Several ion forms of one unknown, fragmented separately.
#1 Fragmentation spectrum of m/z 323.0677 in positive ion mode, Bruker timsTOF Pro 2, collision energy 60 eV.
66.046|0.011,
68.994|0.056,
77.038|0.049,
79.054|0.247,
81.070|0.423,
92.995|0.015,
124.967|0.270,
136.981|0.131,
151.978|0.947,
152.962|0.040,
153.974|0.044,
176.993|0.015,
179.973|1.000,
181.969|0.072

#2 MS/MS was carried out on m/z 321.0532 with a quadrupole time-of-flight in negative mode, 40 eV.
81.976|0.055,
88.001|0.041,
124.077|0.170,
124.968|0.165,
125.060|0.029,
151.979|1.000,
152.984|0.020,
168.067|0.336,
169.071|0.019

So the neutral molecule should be 322.0604 from 323.0677 as [M+H]+; 322.0605 from 321.0532 as [M-H]-.
{"formula": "C12H13F3N2O3S", "fragments": "from the [M-H]- precursor, 168.067 C8H10NO3-, 151.979 C4HF3NS-, 124.077 C7H10NO-, 81.976 C3NS-", "smiles": "O=C(NC1CCC(C(=O)O)CC1)c1ncsc1C(F)(F)F", "name": "4-[5-(trifluoromethyl)-1,3-thiazole-4-amido]cyclohexane-1-carboxylic acid"}
